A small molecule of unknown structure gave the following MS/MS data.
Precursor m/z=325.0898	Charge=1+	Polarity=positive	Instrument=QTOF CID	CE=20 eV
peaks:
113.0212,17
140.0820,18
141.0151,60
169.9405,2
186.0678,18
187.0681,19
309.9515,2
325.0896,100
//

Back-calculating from [M+H]+, 325.0898 - 1.0073 yields a neutral mass of 324.0825 Da.
79 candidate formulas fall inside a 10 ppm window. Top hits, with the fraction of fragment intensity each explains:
C17H10F2N4O +0.8 ppm, 97%
C12H8N10O2 -2.0 ppm, 97%
C11H12N6O6 +2.1 ppm, 97%
Fragments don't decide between C17H10F2N4O and C12H8N10O2 here. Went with C17H10F2N4O (+0.8 ppm, RDBE 14).
Candidate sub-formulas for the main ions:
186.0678 C10H8N3O+, loss of C7H3F2N
141.0151 C7H3F2O+, loss of C10H8N4
113.0212 C6H3F2+, loss of C11H8N4O
Pieces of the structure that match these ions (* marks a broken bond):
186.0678 *C(=O)Nc1ccnn1-c1ccc(*)cc1
141.0151 *C(=O)c1ccc(F)cc1F
113.0212 *c1ccc(F)cc1F
Confirmed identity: N-[1-(4-cyanophenyl)-1H-pyrazol-5-yl]-2,4-difluorobenzamide, C17H10F2N4O, N#Cc1ccc(-n2nccc2NC(=O)c2ccc(F)cc2F)cc1
